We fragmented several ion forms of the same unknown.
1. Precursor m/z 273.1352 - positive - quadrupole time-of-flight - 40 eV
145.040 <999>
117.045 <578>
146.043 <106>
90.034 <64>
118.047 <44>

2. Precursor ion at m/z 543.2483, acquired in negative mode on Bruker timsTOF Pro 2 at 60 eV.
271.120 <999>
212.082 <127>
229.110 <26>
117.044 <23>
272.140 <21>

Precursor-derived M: 272.1279 from 273.1352 as [M+H]+, 272.1278 from 543.2483 as [2M-H]-.
- Which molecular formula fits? C14H16N4O2
- Fragment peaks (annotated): from the [M+H]+ precursor, 145.040 C8H5N2O+; 117.045 C7H5N2+
- Structure, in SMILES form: C1CC(NC(C)=O)CN1C(=O)c1ccc2nc[nH]c2c1
- Proper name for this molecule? N-[1-(1H-1,3-benzodiazole-5-carbonyl)pyrrolidin-3-yl]acetamide
